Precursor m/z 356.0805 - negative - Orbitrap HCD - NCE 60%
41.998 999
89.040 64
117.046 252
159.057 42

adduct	[M-H]-
candidate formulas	C10H17ClF5N3O3 (-0.2 ppm), C18H16ClN3O3 (-0.7 ppm), C12H19F3N3O2PS (-2.8 ppm), C15H16FNO8 (+5.0 ppm), C16H15N5O3S (-5.0 ppm); 49 CHNOPSFCl formulas within 5 ppm
formula	C18H16ClN3O3
fragments	159.057 C9H7N2O-, 117.046 C7H5N2-, 89.040 C7H5-, 41.998 CNO-
groups	amide, methoxy, benzene ring, aryl chloride
smiles	n1nc(-c2ccccc2)oc1CCNC(=O)c1cc(Cl)cc(OC)c1
